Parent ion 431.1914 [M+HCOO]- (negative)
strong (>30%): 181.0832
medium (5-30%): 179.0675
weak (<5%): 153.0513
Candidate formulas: C16H30N6OS2 (+2.4 ppm), C15H27ClN8O2 (-3.5 ppm), C21H24F2N4O (+3.6 ppm), C10H24F2N10O4 (-4.7 ppm), C20H26N4O4 (-5.7 ppm); 78 CHNOPSFCl formulas within 10 ppm
Which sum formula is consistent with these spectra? C21H24F2N4O
Which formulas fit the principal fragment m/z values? 181.0832 C11H11F2-, 179.0675 C11H9F2-, 153.0513 C9H7F2-
What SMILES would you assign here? O=C(NCC1CCCN1c1cccnn1)C1(c2cc(F)cc(F)c2)CCCC1
Instrument: Bruker timsTOF Pro 2
Collision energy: 40 eV
Collision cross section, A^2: 200.8
